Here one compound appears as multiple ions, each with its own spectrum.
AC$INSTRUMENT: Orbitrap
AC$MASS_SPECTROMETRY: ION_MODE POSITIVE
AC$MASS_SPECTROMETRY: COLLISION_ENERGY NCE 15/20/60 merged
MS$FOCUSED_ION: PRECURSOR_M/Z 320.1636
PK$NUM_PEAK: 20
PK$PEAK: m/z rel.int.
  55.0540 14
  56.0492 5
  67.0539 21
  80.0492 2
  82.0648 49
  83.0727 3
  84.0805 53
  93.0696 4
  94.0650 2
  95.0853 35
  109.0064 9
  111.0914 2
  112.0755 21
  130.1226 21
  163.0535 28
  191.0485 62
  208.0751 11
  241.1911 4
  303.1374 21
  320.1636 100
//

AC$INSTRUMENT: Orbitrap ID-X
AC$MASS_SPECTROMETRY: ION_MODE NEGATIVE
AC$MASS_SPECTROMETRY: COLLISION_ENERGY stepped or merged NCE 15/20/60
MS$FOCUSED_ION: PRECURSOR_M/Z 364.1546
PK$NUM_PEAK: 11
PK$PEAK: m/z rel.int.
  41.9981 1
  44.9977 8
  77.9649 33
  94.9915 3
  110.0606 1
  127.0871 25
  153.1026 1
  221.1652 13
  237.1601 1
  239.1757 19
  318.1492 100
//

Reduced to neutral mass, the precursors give 319.1563 from 320.1636 as [M+H]+; 319.1564 from 364.1546 as [M+HCOO]-.
Composition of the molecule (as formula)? C13H25N3O4S. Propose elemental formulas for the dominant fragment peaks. from the [M+HCOO]- precursor, 318.1492 C13H24N3O4S-; 239.1757 C13H23N2O2-; 221.1652 C13H21N2O-; 127.0871 C6H11N2O-; 77.9649 NO2S-. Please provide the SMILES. NS(=O)(=O)N1CCC(C(=O)NC2CCC(CO)CC2)CC1.
